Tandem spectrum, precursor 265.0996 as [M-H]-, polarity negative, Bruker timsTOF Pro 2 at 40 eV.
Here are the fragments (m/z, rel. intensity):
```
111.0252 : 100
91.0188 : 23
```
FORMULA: C13H15FN2O3
SMILES: CN1CC(NC(=O)c2c(O)cccc2F)CCC1=O
